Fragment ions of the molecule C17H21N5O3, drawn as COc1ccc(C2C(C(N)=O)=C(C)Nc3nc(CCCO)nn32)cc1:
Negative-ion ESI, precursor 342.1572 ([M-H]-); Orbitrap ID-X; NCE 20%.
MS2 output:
41.998 6
191.093 6
299.149 100
342.155 46
